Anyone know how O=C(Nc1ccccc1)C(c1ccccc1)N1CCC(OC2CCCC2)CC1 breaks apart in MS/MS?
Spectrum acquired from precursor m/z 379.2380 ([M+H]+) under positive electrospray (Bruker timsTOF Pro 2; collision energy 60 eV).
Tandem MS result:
77.0387 ... 22 | 84.0810 ... 6 | 91.0545 ... 69 | 104.0497 ... 52 | 106.0651 ... 2 | 118.0654 ... 5 | 120.0809 ... 4 | 131.0854 ... 6 | 132.0447 ... 100 | 165.0699 ... 4 | 167.0741 ... 8 | 172.1127 ... 3 | 180.0808 ... 7 | 182.0968 ... 76 | 190.1229 ... 24 | 258.1852 ... 2
CCS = 202.6
